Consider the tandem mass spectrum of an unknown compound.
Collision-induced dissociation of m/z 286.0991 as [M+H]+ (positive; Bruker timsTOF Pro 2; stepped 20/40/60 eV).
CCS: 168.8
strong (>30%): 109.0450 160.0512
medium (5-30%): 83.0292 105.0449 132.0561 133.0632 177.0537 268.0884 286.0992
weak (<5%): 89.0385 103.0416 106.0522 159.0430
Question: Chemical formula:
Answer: C15H12FN3O2
Question: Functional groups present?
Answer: carboxylic acid, aniline nitrogen, benzene ring, pyrazole, aryl fluoride
Question: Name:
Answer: 5-{[(3-fluorophenyl)methyl]amino}-1H-indazole-3-carboxylic acid
Question: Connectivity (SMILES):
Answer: O=C(O)c1n[nH]c2ccc(NCc3cccc(F)c3)cc12
